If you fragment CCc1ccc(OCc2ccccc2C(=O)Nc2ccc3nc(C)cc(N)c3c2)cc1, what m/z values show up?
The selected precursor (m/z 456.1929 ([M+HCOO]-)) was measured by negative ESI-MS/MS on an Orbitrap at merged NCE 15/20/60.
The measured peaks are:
410.184(9)
288.113(100)
121.065(91)
106.042(12)
